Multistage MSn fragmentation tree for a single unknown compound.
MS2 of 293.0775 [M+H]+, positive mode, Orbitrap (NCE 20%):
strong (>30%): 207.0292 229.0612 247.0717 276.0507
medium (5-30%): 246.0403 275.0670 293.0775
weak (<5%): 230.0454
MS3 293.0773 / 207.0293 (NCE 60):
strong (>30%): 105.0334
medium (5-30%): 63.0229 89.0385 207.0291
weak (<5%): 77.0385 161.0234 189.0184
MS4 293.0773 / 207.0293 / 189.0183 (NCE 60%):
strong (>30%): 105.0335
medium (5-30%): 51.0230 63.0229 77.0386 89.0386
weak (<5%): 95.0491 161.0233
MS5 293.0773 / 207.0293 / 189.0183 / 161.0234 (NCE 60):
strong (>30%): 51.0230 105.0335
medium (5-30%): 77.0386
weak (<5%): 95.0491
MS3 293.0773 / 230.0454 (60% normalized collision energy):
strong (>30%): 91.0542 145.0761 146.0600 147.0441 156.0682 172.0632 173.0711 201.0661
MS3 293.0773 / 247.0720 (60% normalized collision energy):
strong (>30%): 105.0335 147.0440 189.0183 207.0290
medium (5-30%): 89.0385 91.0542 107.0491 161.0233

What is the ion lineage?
C13H13N2O6+, minus CH5NO2 gives C12H8NO4+
C13H13N2O6+, minus CH2O2 gives C12H11N2O4+
Formula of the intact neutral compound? C13H12N2O6. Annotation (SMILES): NC(CNC(=O)c1cc2ccc(O)cc2oc1=O)C(=O)O. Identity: HADA.
